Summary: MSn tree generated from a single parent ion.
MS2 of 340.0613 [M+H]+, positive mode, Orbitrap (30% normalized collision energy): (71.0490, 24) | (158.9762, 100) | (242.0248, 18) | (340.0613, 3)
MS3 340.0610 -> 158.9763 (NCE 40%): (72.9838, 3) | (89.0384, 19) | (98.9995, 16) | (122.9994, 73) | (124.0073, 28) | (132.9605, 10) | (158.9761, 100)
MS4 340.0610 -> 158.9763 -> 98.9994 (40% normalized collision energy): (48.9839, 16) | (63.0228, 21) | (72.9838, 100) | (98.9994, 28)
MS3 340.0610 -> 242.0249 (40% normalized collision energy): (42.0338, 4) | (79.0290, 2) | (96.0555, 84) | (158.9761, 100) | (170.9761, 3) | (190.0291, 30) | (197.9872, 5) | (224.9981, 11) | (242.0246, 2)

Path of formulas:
C15H16Cl2N3O2+ -(C8H11N3O2)-> C7H5Cl2+ -(C2HCl)-> C5H4Cl+
C15H16Cl2N3O2+ -(C5H6O2)-> C10H10Cl2N3+
Question: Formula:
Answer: C15H15Cl2N3O2
Question: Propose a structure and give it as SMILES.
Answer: O=C(Nc1cnn(Cc2ccc(Cl)c(Cl)c2)c1)C1CCCO1
